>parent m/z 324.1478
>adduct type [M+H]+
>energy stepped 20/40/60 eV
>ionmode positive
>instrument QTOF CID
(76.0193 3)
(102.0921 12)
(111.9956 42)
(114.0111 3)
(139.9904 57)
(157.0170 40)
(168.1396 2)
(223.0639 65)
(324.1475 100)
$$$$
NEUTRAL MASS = 323.1401
FRAGMENTS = 223.0639 C11H12ClN2O+; 157.0170 C6H6ClN2O+; 139.9904 C6H3ClNO+; 111.9956 C5H3ClN+; 102.0921 C5H12NO+
FORMULA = C16H22ClN3O2
RDBE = 7
SMILES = COC1CCN(C2CCCC2NC(=O)c2cncc(Cl)c2)C1
